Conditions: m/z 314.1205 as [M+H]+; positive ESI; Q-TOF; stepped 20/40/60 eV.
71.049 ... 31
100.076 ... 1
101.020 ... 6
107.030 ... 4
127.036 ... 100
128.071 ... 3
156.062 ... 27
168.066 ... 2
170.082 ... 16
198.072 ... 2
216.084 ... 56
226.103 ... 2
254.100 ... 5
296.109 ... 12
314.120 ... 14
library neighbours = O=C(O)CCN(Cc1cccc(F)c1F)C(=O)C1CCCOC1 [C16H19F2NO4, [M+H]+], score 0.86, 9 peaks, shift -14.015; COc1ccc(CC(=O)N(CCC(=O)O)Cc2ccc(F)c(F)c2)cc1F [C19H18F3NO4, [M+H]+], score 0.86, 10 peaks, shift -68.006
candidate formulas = C8H17F2N7O2S (-0.1 ppm), C13H20ClN5S (+1.4 ppm), C15H17F2NO4 (+2.1 ppm), C15H21Cl2N3 (+6.3 ppm), C16H18F3NS (+6.4 ppm); 43 CHNOPSFCl formulas within 10 ppm
formula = C15H17F2NO4
fragments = 216.084 C10H12F2NO2+, 127.036 C7H5F2+, 71.049 C4H7O+
groups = carboxylic acid, amide, benzene ring, aryl fluoride
smiles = O=C(O)CCN(Cc1cccc(F)c1F)C(=O)C1CCCO1
